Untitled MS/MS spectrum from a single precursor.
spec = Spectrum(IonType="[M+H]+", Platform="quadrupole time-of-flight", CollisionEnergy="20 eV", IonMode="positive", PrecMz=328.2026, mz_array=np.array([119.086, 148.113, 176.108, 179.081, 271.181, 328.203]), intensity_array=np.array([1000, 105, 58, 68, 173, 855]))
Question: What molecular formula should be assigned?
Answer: C19H25N3O2
Question: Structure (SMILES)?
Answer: Cc1cccc(CN(C)C(=O)C2CCCOC2c2cn[nH]c2)c1C
Question: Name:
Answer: (2R,3R)-N-[(2,3-dimethylphenyl)methyl]-N-methyl-2-(1H-pyrazol-4-yl)oxane-3-carboxamide
